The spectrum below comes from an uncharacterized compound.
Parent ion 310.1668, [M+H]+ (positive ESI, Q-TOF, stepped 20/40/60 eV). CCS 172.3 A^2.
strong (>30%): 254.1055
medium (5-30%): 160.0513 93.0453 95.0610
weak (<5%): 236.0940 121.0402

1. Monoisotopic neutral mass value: 309.1590
2. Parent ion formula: C17H20N5O+
3. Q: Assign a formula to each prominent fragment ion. 254.1055 C13H12N5O+; 236.0940 C13H10N5+; 160.0513 C8H6N3O+; 121.0402 C6H5N2O+; 95.0610 C5H7N2+; 93.0453 C5H5N2+
4. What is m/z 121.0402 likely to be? C6H5N2O+
5. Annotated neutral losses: C4H8 (butene) to 254.1055
6. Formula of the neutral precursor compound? C17H19N5O
7. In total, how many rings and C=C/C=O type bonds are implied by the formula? 11
8. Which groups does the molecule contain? amide; benzene ring; imidazole
9. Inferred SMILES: n1cc(C(=O)Nc2nc3ccccc3n2C(C)(C)C)ncc1C
